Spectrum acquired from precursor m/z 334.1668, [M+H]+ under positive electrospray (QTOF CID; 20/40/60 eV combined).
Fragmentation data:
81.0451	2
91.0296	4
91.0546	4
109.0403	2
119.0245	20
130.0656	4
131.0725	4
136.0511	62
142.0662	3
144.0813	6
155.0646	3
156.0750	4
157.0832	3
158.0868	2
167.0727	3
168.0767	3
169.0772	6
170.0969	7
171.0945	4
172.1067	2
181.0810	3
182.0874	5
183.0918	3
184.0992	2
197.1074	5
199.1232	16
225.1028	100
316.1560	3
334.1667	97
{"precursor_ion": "C19H20N5O+", "fragments": "225.1028 C14H13N2O+; 199.1232 C13H15N2+; 197.1074 C13H13N2+; 169.0772 C11H9N2+; 136.0511 C6H6N3O+; 119.0245 C6H3N2O+; 91.0546 C7H7+; 91.0296 C5H3N2+", "formula": "C19H19N5O", "rdbe": "13", "smiles": "c1cccc(C)c1-n1nc(C(=O)Nc2ccc(N)nc2)c2c1CCC2"}
